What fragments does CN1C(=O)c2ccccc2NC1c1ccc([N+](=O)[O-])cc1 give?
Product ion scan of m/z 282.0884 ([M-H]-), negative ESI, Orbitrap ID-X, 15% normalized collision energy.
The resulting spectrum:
- BIG PEAKS (above 30% of base peak): 122.0242 [C6H4NO2-] 159.0558 [C9H7N2O-] 177.0663 [C9H9N2O2-]
- MID-SIZE PEAKS (5-30%): 45.9930 [NO2-] 92.0262 282.0874 [C15H12N3O3-]
- SMALL PEAKS (below 5%): 140.0347 203.0456
